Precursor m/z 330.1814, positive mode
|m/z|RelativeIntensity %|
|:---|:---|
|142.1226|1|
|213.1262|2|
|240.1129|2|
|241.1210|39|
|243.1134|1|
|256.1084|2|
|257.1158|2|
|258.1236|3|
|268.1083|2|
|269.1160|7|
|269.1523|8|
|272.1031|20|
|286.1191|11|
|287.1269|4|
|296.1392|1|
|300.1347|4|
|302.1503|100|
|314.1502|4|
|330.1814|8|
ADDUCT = [M+H]+
FORMULA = C18H23N3O3
FRAGMENTS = 302.1503 C16H20N3O3+; 286.1191 C15H16N3O3+; 272.1031 C14H14N3O3+
SMILES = COc1cc(Nc2cc(C3CCC3)nc(C)n2)cc(OC)c1OC
INSTRUMENT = Orbitrap ID-X
COLLISION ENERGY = NCE 45
